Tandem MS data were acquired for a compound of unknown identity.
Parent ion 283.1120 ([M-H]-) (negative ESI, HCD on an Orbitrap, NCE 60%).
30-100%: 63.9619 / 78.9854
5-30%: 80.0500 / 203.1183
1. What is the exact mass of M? 284.1195
2. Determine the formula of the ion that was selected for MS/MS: C13H19N2O3S-
3. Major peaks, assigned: 203.1183 C12H15N2O-, 80.0500 C5H6N-, 78.9854 CH3O2S-, 63.9619 O2S-
4. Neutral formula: C13H20N2O3S
5. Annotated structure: c1(C(=O)N2CCCC(S(C)(=O)=O)CC2)cc[nH]c1C
